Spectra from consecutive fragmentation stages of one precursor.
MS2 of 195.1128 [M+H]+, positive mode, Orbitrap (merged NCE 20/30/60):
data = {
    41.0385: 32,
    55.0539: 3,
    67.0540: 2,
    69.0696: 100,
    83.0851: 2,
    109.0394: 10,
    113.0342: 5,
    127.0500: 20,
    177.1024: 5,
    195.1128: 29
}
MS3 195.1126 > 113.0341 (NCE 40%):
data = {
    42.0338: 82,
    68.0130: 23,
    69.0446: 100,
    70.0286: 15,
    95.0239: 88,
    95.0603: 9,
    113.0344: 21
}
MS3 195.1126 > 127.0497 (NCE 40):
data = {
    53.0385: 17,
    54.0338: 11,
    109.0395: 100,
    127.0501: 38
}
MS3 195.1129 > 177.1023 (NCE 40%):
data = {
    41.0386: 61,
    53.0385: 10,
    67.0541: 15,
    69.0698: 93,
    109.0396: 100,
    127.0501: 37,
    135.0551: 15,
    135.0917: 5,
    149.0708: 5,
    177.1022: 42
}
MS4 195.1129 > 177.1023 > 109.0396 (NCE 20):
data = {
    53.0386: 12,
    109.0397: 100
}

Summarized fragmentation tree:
C10H15N2O2+ -(C6H10)-> C4H5N2O2+
C10H15N2O2+ -(C5H8)-> C5H7N2O2+
C10H15N2O2+ -(H2O)-> C10H13N2O+ -(C5H8)-> C5H5N2O+
What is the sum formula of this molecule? C10H14N2O2. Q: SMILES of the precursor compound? Cc1cc(C(=O)O)nn1C(C)C1CC1. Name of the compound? 1-(1-cyclopropylethyl)-5-methyl-1H-pyrazole-3-carboxylic acid.
